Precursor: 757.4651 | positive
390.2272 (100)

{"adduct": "[2M+Na]+", "formula": "C21H29N5O", "fragments": "390.2272 C21H29N5NaO+", "instrument": "Bruker timsTOF Pro 2", "collision_energy": "40 eV", "ccs": "293.2"}
